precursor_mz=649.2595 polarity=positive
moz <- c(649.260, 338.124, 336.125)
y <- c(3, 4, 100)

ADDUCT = [2M+Na]+
FORMULA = C15H23NO4S
INSTRUMENT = Bruker timsTOF Pro 2
COLLISION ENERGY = 20 eV
CCS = 251.0
